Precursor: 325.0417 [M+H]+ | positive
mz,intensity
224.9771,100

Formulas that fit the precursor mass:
C14H13ClN2O3S (+2.7 ppm), C7H12F3N2O7P (+3.1 ppm), C9H13N2O9P (-4.5 ppm), C12H15ClFO5P (+4.5 ppm), C10H12O12 (+4.8 ppm); 59 CHNOPSFCl formulas within 5 ppm
Assigned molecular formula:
C14H13ClN2O3S
Major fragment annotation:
224.9771 C10H6ClO2S+
What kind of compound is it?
Benzothiophenes / 1-benzothiophenes
Structure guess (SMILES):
COc1ccc2c(Cl)c(C(=O)NNC(=O)C3CC3)sc2c1
Instrument:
Orbitrap ID-X
CE:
NCE 15
